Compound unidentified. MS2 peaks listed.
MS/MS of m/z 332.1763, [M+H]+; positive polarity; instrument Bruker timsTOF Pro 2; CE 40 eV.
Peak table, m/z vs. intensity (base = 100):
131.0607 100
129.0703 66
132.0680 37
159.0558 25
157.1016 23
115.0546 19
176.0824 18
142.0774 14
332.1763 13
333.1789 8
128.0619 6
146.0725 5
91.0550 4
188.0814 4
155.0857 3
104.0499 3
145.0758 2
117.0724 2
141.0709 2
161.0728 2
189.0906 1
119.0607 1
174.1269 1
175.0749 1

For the [M+H]+ case the neutral comes to 332.1763 - 1.0073 = 331.1690 Da.
Mass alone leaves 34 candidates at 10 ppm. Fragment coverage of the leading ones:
C21H21N3O +1.7 ppm, 97%
C18H22FN3O2 -1.8 ppm, 97%
C11H19F2N9O +2.9 ppm, 90%
C18H25N3OS -8.5 ppm, 97%
Tie-break: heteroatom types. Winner C21H21N3O (+1.7 ppm, RDBE 13); runner-up C18H22FN3O2 needs more element kinds.
Main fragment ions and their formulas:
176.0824 C9H10N3O+, loss of C12H12
159.0558 C9H7N2O+, loss of C12H15N
157.1016 C12H13+, loss of C9H9N3O
142.0774 C11H10+, loss of C10H12N3O
132.0680 C8H8N2+, loss of C13H14NO
131.0607 C8H7N2+, loss of C13H15NO
129.0703 C10H9+, loss of C11H13N3O
128.0619 C10H8+, loss of C11H14N3O
115.0546 C9H7+, loss of C12H15N3O
Fragment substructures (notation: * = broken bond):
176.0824 *NC(=O)Cc1c[nH]c2ncccc12
159.0558 *C(=O)Cc1c[nH]c2ncccc12
157.1016 *CC1CC12CCc1ccccc12
142.0774 *C1CC12CCc1ccccc12
Result: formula C21H21N3O, SMILES O=C(Cc1c[nH]c2ncccc12)NCC1CC12CCc1ccccc12
